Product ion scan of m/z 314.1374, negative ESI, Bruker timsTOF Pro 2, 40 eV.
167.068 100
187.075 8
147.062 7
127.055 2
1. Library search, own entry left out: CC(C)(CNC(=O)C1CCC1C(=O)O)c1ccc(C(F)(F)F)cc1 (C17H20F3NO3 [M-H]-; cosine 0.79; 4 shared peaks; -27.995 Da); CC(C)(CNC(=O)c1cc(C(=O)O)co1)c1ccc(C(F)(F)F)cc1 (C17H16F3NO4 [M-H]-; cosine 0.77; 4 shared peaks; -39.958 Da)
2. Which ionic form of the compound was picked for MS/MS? [M-H]-
3. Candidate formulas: C11H26NO7P (0.0 ppm), C16H20F3NO2 (+0.2 ppm), C9H17F4N7O (+5.1 ppm), C12H16F3N7 (+8.7 ppm); 35 CHNOPSFCl formulas within 10 ppm
4. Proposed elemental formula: C16H20F3NO2
5. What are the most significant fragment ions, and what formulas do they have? 187.075 C10H10F3-, 167.068 C10H9F2-, 147.062 C10H8F-
6. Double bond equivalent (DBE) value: 6
7. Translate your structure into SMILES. CC(C)(CNC(=O)C1CCOC1)c1ccc(C(F)(F)F)cc1
